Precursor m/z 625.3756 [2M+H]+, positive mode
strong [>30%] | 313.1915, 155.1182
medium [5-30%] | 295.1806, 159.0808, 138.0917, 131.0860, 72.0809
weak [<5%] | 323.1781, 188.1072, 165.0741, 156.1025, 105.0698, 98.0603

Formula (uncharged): C19H24N2O2
So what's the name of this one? N-[(1-cyclopropyl-5-oxopyrrolidin-3-yl)methyl]-4-(4-methylphenyl)but-3-enamide
Proposed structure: C1C(CNC(=O)CC=Cc2ccc(C)cc2)CC(=O)N1C1CC1
Instrument: Bruker timsTOF Pro 2
Collision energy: stepped 20/40/60 eV
Collision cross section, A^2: 250.3
